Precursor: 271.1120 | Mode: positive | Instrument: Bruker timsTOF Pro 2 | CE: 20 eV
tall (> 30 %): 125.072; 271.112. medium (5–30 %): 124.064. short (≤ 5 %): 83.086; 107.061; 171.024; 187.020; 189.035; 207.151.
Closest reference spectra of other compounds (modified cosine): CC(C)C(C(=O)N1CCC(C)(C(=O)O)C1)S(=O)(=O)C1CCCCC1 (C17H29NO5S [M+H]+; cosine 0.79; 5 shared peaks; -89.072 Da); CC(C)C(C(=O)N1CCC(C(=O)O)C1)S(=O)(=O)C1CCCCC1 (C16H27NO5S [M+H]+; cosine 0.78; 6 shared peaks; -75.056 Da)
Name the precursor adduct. [M+H]+
Candidate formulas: C9H19FN2O4S (-0.9 ppm), C10H23O4PS (-2.8 ppm), C12H18N2O3S (+3.4 ppm); 28 CHNOPSFCl formulas within 10 ppm
Deduce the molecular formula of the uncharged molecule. C12H18N2O3S
Label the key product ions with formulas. 171.024 C6H7N2O2S+, 125.072 C6H9N2O+, 124.064 C6H8N2O+, 107.061 C6H7N2+
Name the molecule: N-(5-methyl-6-oxo-1,6-dihydropyridin-3-yl)-2-(1-methylcyclopropyl)ethane-1-sulfonamide
What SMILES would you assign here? Cc1cc(NS(=O)(=O)CCC2(C)CC2)c[nH]c1=O
